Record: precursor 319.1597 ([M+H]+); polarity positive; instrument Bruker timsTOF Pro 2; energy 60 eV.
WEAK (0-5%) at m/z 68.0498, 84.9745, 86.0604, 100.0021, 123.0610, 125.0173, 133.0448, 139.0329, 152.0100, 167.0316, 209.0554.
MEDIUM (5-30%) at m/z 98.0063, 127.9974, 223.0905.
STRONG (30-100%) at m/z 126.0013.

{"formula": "C16H22N4OS", "smiles": "Cc1cc(C)n(CC2CCCCN2C(=O)c2csc(C)n2)n1"}
